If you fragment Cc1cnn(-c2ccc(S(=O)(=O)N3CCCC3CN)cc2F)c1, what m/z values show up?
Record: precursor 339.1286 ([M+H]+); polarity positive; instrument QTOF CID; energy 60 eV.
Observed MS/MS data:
│ peak_mz │ height │ Annotation │
│ 101.039 │ 349 │  │
│ 108.025 │ 940 │  │
│ 109.045 │ 164 │ C7H6F+ │
│ 128.050 │ 415 │  │
│ 135.037 │ 925 │  │
│ 136.056 │ 199 │  │
│ 143.061 │ 163 │  │
│ 148.057 │ 702 │  │
│ 155.061 │ 339 │  │
│ 160.044 │ 274 │  │
│ 163.067 │ 370 │ C9H8FN2+ │
│ 164.051 │ 180 │  │
│ 174.059 │ 175 │  │
│ 175.068 │ 999 │ C10H8FN2+ │
│ 191.062 │ 585 │  │
